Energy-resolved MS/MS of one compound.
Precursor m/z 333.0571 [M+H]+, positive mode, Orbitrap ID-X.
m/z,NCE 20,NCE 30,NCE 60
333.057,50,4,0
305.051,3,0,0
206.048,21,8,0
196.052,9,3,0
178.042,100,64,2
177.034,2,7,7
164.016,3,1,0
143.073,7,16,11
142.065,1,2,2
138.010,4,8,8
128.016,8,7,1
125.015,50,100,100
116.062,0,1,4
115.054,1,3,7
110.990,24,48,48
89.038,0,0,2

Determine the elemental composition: C15H13ClN4OS. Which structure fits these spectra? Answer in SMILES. O=C(NCc1cn(Cc2ccccc2Cl)nn1)c1cccs1.
